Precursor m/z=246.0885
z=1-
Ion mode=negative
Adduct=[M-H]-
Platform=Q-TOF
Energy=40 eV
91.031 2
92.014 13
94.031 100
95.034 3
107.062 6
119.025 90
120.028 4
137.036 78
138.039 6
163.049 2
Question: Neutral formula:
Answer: C12H13N3O3
Question: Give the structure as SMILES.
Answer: Cc1noc(C)c1CNC(=O)c1cccnc1O
